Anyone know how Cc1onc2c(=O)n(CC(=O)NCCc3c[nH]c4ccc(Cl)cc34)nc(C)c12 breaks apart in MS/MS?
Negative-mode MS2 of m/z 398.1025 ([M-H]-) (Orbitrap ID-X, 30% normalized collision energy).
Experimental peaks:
# ProductMz	relative abundance	label
41.9980	52	CNO-
99.0192	100
121.0398	10
123.0555	61
134.0350	32	C6H4N3O-
135.0554	17
151.0502	14
162.0297	24	C7H4N3O2-
163.0375	15	C7H5N3O2-
178.0608	53	C8H8N3O2-
193.0523	11
203.0560	12	C9H7N4O2-
204.0399	37	C9H6N3O3-
307.1183	10
343.0947	16
398.1005	24	C19H17ClN5O3-
